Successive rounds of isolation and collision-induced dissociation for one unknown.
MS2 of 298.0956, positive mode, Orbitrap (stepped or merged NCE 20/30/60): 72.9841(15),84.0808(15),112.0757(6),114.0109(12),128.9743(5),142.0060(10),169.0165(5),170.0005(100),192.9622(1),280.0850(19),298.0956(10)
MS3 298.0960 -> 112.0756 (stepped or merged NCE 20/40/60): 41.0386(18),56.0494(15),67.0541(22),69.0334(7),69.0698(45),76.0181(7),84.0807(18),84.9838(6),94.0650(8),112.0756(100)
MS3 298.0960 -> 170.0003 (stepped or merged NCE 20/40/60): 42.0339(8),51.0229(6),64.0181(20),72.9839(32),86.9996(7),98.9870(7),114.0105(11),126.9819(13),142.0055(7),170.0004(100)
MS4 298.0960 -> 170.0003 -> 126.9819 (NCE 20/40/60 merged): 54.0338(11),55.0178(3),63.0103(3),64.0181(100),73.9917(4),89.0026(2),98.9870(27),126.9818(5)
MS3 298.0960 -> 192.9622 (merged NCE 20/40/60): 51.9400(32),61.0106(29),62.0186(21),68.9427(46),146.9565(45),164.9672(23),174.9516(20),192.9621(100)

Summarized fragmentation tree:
C13H17ClN3O3+ -(C7H7ClN2O2)-> C6H10NO+
C13H17ClN3O3+ -(C6H12N2O)-> C7H5ClNO2+ -(C2H3O)-> C5H2ClNO+
Adduct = [M+H]+
Formula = C13H16ClN3O3
Smiles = COc1ncc(C(=O)NC2CCCCNC2=O)cc1Cl
